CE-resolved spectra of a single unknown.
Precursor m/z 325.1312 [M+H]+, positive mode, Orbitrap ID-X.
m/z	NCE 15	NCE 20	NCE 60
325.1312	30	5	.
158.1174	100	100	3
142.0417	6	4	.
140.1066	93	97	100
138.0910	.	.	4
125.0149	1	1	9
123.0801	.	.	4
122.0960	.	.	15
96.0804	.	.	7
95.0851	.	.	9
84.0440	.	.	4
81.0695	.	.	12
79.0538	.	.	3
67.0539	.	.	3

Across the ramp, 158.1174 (C8H16NO2+) is the base peak at the low end and 140.1066 (C8H14NO+) at the high end.
Main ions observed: 158.1174 C8H16NO2+, 140.1066 C8H14NO+, 122.0960 C8H12N+, 81.0695 C6H9+. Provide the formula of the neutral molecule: C16H21ClN2O3. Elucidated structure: O=C(O)CCC1CCCCN1C(=O)NCc1cccc(Cl)c1.
